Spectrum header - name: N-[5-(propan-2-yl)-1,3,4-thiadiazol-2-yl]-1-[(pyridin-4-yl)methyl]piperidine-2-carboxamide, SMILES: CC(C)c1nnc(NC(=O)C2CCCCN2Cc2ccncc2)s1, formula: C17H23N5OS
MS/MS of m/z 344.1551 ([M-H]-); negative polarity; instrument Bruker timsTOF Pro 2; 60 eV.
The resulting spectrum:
243.1243 999
201.1044 88
175.1245 52
164.0837 27
150.0665 150
142.0437 40
124.0640 44
97.0648 94
95.0243 299
92.0484 21
68.0005 115
CCS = 203.7
